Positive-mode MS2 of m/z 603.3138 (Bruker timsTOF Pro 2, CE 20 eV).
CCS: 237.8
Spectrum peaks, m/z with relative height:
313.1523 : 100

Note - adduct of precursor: [2M+Na]+
Formula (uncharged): C16H22N2O3
Formula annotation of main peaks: 313.1523 C16H22N2NaO3+
Q: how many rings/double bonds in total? 7
